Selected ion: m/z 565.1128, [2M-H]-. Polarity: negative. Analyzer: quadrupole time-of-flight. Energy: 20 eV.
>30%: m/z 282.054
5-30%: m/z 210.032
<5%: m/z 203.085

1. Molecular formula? C13H14ClNO4
2. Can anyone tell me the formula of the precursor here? C26H27Cl2N2O8-
3. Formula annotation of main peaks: 282.054 C13H13ClNO4-; 210.032 C10H9ClNO2-
4. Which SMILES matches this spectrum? O=C(O)CCNC(=O)C1COc2ccc(Cl)cc2C1
5. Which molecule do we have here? 3-[(6-chloro-3,4-dihydro-2H-1-benzopyran-3-yl)formamido]propanoic acid
